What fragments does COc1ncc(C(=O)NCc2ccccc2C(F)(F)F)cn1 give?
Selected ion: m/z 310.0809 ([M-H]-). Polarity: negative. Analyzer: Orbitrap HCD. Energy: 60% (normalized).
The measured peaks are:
<peaks>
41.998 = 16 <CNO->
68.995 = 10 <CF3->
77.014 = 3 <C4HN2->
79.030 = 4 <C4H3N2->
94.017 = 17 <C4H2N2O->
95.024 = 100 <C4H3N2O->
109.040 = 34 <C5H5N2O->
127.051 = 2
134.040 = 6 <C8H5FN->
145.026 = 23 <C7H4F3->
152.031 = 7 <C8H4F2N->
153.030 = 4
160.019 = 3
180.026 = 9
226.041 = 3
255.044 = 3 <C13H6FN3O2->
</peaks>
